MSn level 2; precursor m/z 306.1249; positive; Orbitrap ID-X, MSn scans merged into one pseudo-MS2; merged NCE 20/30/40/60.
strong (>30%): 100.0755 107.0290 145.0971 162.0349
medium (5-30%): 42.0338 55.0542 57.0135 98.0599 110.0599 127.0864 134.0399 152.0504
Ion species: [M+H]+. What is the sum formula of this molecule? C15H16FN3O3. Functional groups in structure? amide, alcohol, benzene ring, indole, piperidine, aryl fluoride. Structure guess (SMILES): NC(=O)C1(O)CCN(C(=O)c2cc3c(F)cccc3[nH]2)CC1.
